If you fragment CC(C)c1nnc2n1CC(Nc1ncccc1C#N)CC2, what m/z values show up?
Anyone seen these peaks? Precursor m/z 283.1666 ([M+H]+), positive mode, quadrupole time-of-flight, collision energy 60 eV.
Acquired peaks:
mass	rel. int. %	label
148.088	100	C8H10N3+
103.030	54	C6H3N2+
78.034	43	C5H4N+
158.072	41	C9H8N3+
105.045	27	C6H5N2+
144.056	25	C8H6N3+
122.072	22	C6H8N3+
132.057	17	C7H6N3+
164.119	17	C9H14N3+
157.065	16	C9H7N3+
120.057	16	C6H6N3+
76.019	15	C5H2N+
131.061	12	C8H7N2+
110.072	12	C5H8N3+
138.104	11	C7H12N3+
125.095	9	C6H11N3+
95.061	9	C5H7N2+
172.089	7	C10H10N3+
146.072	6	C8H8N3+
93.045	6	C5H5N2+
